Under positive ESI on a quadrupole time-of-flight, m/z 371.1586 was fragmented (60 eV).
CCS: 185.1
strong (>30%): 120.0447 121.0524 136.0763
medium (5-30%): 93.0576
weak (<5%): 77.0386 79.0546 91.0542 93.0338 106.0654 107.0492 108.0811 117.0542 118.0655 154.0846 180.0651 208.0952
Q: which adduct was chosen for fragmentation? [M+H]+. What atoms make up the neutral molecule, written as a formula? C18H21F3N2O3. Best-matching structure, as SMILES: COc1ccccc1N1CC(C(=O)N2CCC(C(F)(F)F)CC2)CC1=O.
